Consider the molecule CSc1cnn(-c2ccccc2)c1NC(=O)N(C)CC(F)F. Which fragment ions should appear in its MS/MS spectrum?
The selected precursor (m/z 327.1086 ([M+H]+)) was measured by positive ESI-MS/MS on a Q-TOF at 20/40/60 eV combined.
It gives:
strong (>30%): 185.059 [C10H7N3O+] 232.055 [C11H10N3OS+] 327.109 [C14H17F2N4OS+]
medium (5-30%): 122.042 [C4H6F2NO+] 156.057 157.064 162.025 217.031
